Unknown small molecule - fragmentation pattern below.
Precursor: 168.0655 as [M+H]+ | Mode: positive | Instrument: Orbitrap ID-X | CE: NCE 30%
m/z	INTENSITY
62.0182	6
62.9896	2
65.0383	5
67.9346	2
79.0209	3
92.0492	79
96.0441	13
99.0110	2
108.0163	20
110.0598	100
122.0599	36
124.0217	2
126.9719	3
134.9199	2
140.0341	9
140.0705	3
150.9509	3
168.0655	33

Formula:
C8H9NO3
Structure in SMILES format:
O=C(O)c1coc(CC2CC2)n1
